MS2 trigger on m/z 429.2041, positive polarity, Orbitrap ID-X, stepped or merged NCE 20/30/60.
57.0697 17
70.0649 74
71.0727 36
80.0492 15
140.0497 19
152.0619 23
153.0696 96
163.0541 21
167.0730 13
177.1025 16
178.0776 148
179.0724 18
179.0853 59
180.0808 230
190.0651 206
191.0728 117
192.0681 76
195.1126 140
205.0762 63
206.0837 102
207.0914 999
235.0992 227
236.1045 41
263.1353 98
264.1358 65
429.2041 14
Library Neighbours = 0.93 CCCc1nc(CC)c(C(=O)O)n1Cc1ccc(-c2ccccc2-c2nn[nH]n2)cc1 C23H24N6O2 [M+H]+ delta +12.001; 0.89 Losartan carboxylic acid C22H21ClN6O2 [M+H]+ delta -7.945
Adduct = [M+H-H2O]+
Neutral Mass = 446.2066
Candidate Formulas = C24H26N6O3 (+1.7 ppm), C14H33ClFN8O3P (-2.7 ppm), C23H36ClFO3S (+3.6 ppm); 86 CHNOPSFCl formulas within 5 ppm
Formula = C24H26N6O3
Class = Biphenyls and derivatives
Smiles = CCCc1nc(C(C)(C)O)c(C(=O)O)n1Cc1ccc(-c2ccccc2-c2nn[nH]n2)cc1
Name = Olmesartan
